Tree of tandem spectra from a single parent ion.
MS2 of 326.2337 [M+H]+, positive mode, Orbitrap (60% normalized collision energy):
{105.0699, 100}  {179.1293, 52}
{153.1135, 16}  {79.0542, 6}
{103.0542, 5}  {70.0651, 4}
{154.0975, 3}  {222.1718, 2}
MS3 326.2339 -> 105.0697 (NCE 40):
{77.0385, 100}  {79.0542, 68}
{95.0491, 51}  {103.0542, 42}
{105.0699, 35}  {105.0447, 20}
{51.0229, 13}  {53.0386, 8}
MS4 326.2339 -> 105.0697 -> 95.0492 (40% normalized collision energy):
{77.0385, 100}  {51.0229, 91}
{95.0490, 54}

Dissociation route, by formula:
C19H28N5+ -(C11H19N5)-> C8H9+
Identify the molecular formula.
C19H27N5
Give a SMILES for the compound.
Cc1cc(N(C)C)nc(N2CCN(C(C)c3ccccc3)CC2)n1
